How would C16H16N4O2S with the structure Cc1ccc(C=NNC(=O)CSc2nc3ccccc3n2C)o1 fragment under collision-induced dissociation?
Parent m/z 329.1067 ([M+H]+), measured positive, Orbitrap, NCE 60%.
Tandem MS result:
177.048 100
109.052 86
137.071 67
205.043 52
163.033 35
119.060 24
165.048 21
95.049 19
95.060 17
122.060 15
132.068 14
133.076 14
145.076 12
108.044 11
92.049 9
110.060 5
